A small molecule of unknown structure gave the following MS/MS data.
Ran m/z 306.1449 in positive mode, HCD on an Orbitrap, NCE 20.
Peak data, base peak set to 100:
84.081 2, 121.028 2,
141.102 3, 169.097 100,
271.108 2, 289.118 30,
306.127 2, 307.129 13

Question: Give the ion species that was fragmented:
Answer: [M+H]+
Question: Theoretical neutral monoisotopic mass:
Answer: 305.1376
Question: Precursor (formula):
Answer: C15H20N3O4+
Question: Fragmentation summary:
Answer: 289.118 C15H17N2O4+; 169.097 C8H13N2O2+
Question: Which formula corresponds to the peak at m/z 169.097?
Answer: C8H13N2O2+
Question: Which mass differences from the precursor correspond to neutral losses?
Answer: H3N (ammonia) to 289.118
Question: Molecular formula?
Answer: C15H19N3O4
Question: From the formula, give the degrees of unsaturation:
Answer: 8
Question: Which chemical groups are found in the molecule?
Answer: amide, lactam, benzene ring
Question: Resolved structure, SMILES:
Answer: CC1CCNC(=O)C1NC(=O)COc1ccc(C(N)=O)cc1
